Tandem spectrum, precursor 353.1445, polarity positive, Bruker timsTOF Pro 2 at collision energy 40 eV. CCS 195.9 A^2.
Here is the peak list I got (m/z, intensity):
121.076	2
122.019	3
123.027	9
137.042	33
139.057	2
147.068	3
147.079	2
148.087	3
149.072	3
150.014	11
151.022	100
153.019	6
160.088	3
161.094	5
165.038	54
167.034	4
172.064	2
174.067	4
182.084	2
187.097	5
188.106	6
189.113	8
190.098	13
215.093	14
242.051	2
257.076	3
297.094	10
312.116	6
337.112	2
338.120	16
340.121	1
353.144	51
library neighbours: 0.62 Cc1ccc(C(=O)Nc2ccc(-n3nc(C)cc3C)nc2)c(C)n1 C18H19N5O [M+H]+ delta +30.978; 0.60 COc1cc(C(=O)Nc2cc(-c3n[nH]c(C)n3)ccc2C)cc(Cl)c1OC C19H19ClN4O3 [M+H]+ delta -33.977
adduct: [M+H]+
candidate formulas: C14H24O10 (+0.8 ppm), C19H20N4OS (+4.1 ppm), C15H26ClFN2O2S (-4.3 ppm), C18H22ClFN2O2 (+5.2 ppm); 76 CHNOPSFCl formulas within 10 ppm
formula: C19H20N4OS
precursor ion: C19H21N4OS+
groups: amide, thioether, benzene ring, pyridine, pyrazole
smiles: CSc1ccc(C)c(C(=O)Nc2ccc(-n3nc(C)cc3C)nc2)c1
